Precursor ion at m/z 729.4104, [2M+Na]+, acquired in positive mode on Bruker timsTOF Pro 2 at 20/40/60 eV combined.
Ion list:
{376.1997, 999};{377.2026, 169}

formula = C21H27N3O2
